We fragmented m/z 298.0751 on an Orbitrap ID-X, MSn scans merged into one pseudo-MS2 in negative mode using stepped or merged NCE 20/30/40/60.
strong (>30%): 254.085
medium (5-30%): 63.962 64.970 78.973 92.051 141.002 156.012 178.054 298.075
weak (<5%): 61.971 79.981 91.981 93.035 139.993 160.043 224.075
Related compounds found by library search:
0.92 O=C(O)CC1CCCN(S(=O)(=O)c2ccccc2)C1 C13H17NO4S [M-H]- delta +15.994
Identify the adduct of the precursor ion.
[M-H]-
Possible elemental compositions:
C15H14N3O2P (0.0 ppm), C13H17NO5S (-1.2 ppm), C11H11F2N5O3 (-2.1 ppm); 16 CHNOPSFCl formulas within 5 ppm
What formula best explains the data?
C13H17NO5S
Annotate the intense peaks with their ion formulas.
254.085 C12H16NO3S-, 156.012 C6H6NO2S-, 141.002 C6H5O2S-, 64.970 HO2S-, 63.962 O2S-
Groups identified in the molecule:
carboxylic acid, sulfonamide, benzene ring
Which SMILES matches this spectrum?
O=C(O)c1ccc(S(=O)(=O)NCC2CCOCC2)cc1
